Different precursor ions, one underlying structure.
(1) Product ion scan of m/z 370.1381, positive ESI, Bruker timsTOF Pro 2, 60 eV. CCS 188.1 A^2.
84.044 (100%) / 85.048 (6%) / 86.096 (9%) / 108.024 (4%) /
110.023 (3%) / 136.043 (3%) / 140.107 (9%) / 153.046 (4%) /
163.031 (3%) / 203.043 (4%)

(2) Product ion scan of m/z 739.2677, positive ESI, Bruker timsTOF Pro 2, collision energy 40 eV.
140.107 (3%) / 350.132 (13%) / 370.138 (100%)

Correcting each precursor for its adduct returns 369.1308 from 370.1381 as [M+H]+; 369.1302 from 739.2677 as [2M+H]+.
{"formula": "C17H18F3N3O3", "fragments": "from the [M+H]+ precursor, 203.043 C8H6F3N2O+; 153.046 C7H6FN2O+; 140.107 C8H14NO+; 86.096 C5H12N+; 84.044 C4H6NO+", "name": "4-{3-[5-(difluoromethoxy)-2-fluorophenyl]-1,2,4-oxadiazol-5-yl}-1-(2-methylpropyl)pyrrolidin-2-one", "smiles": "CC(C)CN1CC(c2nc(-c3cc(OC(F)F)ccc3F)no2)CC1=O"}
